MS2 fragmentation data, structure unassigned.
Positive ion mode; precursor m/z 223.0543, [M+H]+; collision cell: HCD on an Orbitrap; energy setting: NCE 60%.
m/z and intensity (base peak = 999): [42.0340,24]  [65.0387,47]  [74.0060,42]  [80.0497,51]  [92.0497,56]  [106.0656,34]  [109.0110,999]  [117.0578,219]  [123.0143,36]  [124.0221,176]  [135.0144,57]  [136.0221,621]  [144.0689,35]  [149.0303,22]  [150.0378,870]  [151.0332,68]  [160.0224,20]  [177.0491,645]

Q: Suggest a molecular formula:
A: C10H10N2O2S
Q: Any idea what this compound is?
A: 1-methyl-4-(2-methyl-1,3-thiazol-4-yl)-1H-pyrrole-2-carboxylic acid
Q: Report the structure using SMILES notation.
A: Cc1nc(-c2cc(C(=O)O)n(C)c2)cs1
